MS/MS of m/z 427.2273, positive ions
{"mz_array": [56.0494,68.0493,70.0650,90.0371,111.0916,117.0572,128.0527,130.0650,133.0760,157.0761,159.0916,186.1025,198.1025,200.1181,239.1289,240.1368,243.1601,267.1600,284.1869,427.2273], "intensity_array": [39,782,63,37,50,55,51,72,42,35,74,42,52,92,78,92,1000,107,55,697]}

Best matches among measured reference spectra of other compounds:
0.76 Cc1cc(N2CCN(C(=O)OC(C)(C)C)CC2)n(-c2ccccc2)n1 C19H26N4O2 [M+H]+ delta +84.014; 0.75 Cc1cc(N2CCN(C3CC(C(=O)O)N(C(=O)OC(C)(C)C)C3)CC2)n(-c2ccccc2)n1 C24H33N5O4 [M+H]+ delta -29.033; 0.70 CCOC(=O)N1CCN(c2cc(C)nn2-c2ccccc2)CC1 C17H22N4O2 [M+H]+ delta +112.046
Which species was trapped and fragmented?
[M+H]+
Proposed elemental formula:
C22H30N6OS
Diagnostic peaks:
70.0650 = pyrrolinium (proline/pyrrolidine immonium)
Note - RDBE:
11
In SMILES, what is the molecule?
Cc1cc(N2CCN(C3CNC(C(=O)N4CCSC4)C3)CC2)n(-c2ccccc2)n1
Name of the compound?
Teneligliptin
Instrument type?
Orbitrap ID-X, MSn scans merged into one pseudo-MS2
Collision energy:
stepped or merged NCE 20/40/45/60
